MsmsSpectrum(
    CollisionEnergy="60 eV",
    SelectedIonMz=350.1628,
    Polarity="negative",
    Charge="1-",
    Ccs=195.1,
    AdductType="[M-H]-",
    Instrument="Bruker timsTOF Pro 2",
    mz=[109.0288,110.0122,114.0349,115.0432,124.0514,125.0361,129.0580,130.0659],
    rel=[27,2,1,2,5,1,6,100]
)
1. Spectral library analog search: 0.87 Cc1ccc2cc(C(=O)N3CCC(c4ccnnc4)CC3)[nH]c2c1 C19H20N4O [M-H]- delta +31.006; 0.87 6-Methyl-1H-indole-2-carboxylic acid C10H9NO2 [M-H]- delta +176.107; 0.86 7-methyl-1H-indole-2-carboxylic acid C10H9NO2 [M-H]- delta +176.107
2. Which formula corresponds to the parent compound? C19H21N5O2
3. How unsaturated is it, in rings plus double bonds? 12
4. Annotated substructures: amide, methoxy, benzene ring, indole, piperazine, pyrimidine
5. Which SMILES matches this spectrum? COc1cc(N2CCN(C(=O)c3cc4ccc(C)cc4[nH]3)CC2)ncn1
